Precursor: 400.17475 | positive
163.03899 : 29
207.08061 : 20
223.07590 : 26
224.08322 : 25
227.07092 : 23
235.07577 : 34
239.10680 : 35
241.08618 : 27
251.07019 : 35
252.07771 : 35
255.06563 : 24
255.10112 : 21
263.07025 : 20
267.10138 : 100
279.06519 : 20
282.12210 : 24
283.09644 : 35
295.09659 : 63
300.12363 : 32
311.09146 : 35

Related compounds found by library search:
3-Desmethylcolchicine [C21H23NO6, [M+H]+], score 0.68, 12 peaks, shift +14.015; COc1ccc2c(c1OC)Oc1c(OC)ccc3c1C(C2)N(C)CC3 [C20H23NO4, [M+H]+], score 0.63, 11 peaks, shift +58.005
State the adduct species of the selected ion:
[M+H]+
neutral_monoisotopic_mass:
399.1682
Which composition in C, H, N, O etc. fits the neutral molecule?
C22H25NO6
Label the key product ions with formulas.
311.09146 C18H15O5+; 295.09659 C18H15O4+; 283.09644 C17H15O4+; 267.10138 C17H15O3+; 252.07771 C16H12O3+; 251.07019 C16H11O3+; 239.10680 C16H15O2+; 235.07577 C16H11O2+
IHD?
11
Compound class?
Hydrocarbon derivatives > Tropones
Tentative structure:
COc1cc2c(c(OC)c1OC)-c1ccc(OC)c(=O)cc1C(NC(C)=O)CC2
Compound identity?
colchicine
MS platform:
Orbitrap ID-X
Collision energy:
60% (normalized)
